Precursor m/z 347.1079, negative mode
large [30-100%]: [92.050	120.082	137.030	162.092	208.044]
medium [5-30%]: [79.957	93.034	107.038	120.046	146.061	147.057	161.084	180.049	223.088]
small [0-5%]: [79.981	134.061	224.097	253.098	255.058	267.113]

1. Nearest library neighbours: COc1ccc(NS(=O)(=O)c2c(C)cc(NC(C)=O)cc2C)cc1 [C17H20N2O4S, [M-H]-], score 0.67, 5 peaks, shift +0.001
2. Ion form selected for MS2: [M-H]-
3. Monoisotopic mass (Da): 348.1144
4. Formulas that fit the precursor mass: C17H20N2O4S (+2.3 ppm), C12H27Cl2N2O3P (+4.4 ppm), C9H16F4N6O4 (-5.0 ppm), C13H24Cl2F2N2O2 (-8.9 ppm); 93 CHNOPSFCl formulas within 10 ppm
5. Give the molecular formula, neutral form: C17H20N2O4S
6. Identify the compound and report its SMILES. COc1ccccc1NS(=O)(=O)c1c(C)cc(NC(C)=O)cc1C
7. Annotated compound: N-{4-[(2-methoxyphenyl)sulfamoyl]-3,5-dimethylphenyl}acetamide
8. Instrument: Bruker timsTOF Pro 2
9. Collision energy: 60 eV
10. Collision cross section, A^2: 182.1
